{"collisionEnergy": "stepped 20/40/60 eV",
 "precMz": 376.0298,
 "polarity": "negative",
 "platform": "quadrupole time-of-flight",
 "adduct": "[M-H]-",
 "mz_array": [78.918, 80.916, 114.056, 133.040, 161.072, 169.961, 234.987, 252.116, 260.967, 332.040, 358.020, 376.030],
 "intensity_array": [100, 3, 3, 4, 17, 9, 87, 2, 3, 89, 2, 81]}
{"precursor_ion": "C16H15BrN3O3-", "fragments": "332.040 C15H15BrN3O-; 234.987 C10H8BrN2-; 78.918 Br-", "formula": "C16H16BrN3O3", "smiles": "Cc1c(C(=O)N(CC(=O)O)C2CC2)cnn1-c1ccc(Br)cc1"}
